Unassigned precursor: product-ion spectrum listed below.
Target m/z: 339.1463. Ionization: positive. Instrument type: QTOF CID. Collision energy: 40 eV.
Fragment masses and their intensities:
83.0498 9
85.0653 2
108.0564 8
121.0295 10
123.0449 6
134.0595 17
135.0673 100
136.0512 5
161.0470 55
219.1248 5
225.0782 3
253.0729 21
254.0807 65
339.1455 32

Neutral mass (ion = [M+H]+): 339.1463 - 1.0073 = 338.1390 Da.
Exam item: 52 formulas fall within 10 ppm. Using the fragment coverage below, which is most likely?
C11H18N10OS +1.3 ppm, 100%
C18H18N4O3 +3.4 ppm, 100%
C13H19ClN8O +5.9 ppm, 100%
Result: C18H18N4O3 (+3.4 ppm, RDBE 12). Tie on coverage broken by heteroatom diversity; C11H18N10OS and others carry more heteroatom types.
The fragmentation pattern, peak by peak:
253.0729 C13H9N4O2+, loss of C5H10O
161.0470 C7H5N4O+, loss of C11H14O2
135.0673 C6H7N4+, loss of C12H12O3
134.0595 C8H8NO+, loss of C10H11N3O2
123.0449 C7H7O2+, loss of C11H12N4O
121.0295 C7H5O2+, loss of C11H14N4O
83.0498 C5H7O+, loss of C13H12N4O2
Product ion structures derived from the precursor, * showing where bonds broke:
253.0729 *Oc1ccccc1C(=O)Nc1ccc2nncn2c1
161.0470 *C(=O)Nc1ccc2nncn2c1
135.0673 *Nc1ccc2nncn2c1
123.0449 *Oc1ccccc1C(*)=O
The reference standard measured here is 2-[(oxolan-2-yl)methoxy]-N-{[1,2,4]triazolo[4,3-a]pyridin-6-yl}benzamide, C18H18N4O3, O=C(Nc1ccc2nncn2c1)c1ccccc1OCC1CCCO1.
